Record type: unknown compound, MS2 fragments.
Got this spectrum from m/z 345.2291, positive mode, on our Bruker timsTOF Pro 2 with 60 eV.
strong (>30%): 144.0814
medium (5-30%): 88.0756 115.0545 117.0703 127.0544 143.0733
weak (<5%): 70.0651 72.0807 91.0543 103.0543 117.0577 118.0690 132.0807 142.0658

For [M+H]+ the neutral molecule weighs 345.2291 - 1.0073 = 344.2218.
Only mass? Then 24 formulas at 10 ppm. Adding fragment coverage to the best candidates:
C10H30FN8O2P +1.4 ppm, 68%
C19H28N4O2 +1.7 ppm, 98%
C9H26F2N10O2 +2.9 ppm, 70%
C15H24N10 +9.5 ppm, 95%
C24H28N2 -10.0 ppm, 95%
Fragment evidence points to C19H28N4O2; deviation +1.7 ppm, 8 rings plus double bonds.
Reading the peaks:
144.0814 C10H10N+, loss of C9H19N3O2
143.0733 C10H9N+, loss of C9H20N3O2
127.0544 C10H7+, loss of C9H22N4O2
117.0577 C8H7N+, loss of C11H22N3O2
115.0545 C9H7+, loss of C10H22N4O2
88.0756 C4H10NO+, loss of C15H19N3O
72.0807 C4H10N+, loss of C15H19N3O2
ID: C1COCCN1C(C)(C)CNC(=O)NCCc1c[nH]c2ccccc12  FORMULA: C19H28N4O2
Caveat: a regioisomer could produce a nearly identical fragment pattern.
